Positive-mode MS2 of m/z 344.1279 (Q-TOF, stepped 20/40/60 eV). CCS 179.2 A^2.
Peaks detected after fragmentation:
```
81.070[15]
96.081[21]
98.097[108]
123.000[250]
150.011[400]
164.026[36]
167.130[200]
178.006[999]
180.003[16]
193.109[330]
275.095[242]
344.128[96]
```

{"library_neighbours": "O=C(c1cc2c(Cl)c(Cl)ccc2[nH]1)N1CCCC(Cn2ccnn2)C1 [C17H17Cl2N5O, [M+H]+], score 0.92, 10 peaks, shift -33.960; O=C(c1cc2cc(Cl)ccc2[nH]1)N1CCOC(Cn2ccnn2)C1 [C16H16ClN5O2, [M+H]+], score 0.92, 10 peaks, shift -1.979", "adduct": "[M+H]+", "neutral_mass": "343.1200", "candidate_formulas": "C17H18ClN5O (+1.9 ppm), C9H16F3N7O4 (-2.8 ppm), C12H26NO6PS (-3.6 ppm); 69 CHNOPSFCl formulas within 10 ppm", "formula": "C17H18ClN5O", "precursor_ion": "C17H19ClN5O+", "fragments": "275.095 C15H16ClN2O+; 193.109 C9H13N4O+; 178.006 C9H5ClNO+; 167.130 C8H15N4+; 150.011 C8H5ClN+", "smiles": "O=C(c1[nH]c2ccccc2c1Cl)N1CCCC(Cn2ccnn2)C1", "name": "3-chloro-2-{3-[(1H-1,2,3-triazol-1-yl)methyl]piperidine-1-carbonyl}-1H-indole"}
